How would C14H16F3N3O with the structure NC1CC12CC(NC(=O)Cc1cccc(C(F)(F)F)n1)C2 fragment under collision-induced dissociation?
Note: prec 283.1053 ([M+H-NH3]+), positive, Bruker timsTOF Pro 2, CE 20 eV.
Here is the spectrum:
77.040 46
79.054 58
96.081 999
160.038 243
188.029 37
188.034 26
205.058 138
283.108 338
CCS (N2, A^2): 156.6
